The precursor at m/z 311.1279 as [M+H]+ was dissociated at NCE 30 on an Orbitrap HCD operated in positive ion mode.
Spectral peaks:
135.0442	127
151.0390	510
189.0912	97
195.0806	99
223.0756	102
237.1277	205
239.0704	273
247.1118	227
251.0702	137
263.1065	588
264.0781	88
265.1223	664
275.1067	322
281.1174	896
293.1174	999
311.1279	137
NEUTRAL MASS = 310.1205
CANDIDATE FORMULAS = C19H18O4 (+0.4 ppm), C17H20F2OS (+1.1 ppm), C12H24ClN2O3P (-2.2 ppm); 21 CHNOPSFCl formulas within 5 ppm
FORMULA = C19H18O4
FRAGMENTS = 293.1174 C19H17O3+; 281.1174 C18H17O3+; 265.1223 C18H17O2+; 263.1065 C18H15O2+; 151.0390 C8H7O3+
CLASS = Phenanthrols
SMILES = CC1Cc2ccc3c(c2C(O)C1)C(=O)c1cccc(O)c1C3O
